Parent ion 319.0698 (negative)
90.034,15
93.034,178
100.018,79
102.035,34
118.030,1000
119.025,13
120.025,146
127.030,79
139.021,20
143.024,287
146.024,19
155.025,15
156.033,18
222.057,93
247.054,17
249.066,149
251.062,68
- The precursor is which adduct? [M-H]-
- Based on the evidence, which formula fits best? C16H11F3N2O2
- Which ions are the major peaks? 249.066 C15H9N2O2-; 118.030 C7H4NO-; 93.034 C6H5O-
- In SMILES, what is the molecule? N#Cc1ccc(CNC(=O)c2ccccc2OC(F)F)c(F)c1
- Instrument: Bruker timsTOF Pro 2
- Energy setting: 40 eV
- CCS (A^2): 178.1
